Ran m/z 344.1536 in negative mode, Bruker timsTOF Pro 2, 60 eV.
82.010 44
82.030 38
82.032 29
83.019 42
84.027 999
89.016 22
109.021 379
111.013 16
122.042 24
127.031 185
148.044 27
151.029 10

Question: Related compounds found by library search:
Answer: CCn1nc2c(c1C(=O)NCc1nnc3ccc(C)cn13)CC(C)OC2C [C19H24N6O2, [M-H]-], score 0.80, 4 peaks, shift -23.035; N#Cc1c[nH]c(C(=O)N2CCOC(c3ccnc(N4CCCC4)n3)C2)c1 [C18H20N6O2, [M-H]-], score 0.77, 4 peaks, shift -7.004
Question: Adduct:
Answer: [M-H]-
Question: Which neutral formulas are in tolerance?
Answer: C17H20FN5O2 (+2.2 ppm), C14H24ClF4N3 (+4.0 ppm), C14H21F6N3 (-9.0 ppm), C15H28N3O2PS (-9.0 ppm); 49 CHNOPSFCl formulas within 10 ppm
Question: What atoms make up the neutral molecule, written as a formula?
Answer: C17H20FN5O2
Question: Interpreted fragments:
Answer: 127.031 C5H4FN2O-, 109.021 C5H2FN2-, 84.027 C4H3FN-
Question: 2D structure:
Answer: Cn1nccc1C1C(NC(=O)c2cc(F)c[nH]2)CCC(=O)N1C1CC1
